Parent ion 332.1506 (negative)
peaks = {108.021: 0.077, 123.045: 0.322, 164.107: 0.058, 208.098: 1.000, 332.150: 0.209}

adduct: [M-H]-
formula: C18H23NO5
fragments: 208.098 C11H14NO3-; 164.107 C10H14NO-; 123.045 C7H7O2-; 108.021 C6H4O2-
groups: carboxylic acid; amide; methoxy; benzene ring; pyrrolidine
smiles: COc1ccccc1OCCC(=O)N1CC2CCCC2(C(=O)O)C1
instrument: Bruker timsTOF Pro 2
collision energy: 20 eV
ccs: 194.0
